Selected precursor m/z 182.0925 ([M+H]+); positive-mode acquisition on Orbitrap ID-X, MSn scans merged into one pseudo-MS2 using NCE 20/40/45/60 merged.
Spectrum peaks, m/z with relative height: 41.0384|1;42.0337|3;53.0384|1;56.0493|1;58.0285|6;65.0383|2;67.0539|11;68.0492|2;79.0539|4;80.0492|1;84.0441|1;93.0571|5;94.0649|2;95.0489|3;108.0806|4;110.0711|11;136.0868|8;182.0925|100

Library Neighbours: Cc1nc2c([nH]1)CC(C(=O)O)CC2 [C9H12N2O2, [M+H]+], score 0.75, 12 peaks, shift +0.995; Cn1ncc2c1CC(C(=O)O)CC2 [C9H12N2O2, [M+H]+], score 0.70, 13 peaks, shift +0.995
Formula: C8H11N3O2
Rdbe: 5
Smiles: Cn1nnc2c1CC(C(=O)O)CC2
